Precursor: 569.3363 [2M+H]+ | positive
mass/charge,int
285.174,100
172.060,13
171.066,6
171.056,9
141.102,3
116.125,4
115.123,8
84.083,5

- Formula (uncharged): C16H20N4O
- Compound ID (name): methyl({[1-(3-phenyl-1H-pyrazole-4-carbonyl)pyrrolidin-3-yl]methyl})amine
- Which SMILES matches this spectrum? C(=O)(c1c[nH]nc1-c1ccccc1)N1CCC(CNC)C1
- MS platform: Bruker timsTOF Pro 2
- CE: 40 eV
- Collision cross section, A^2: 236.1
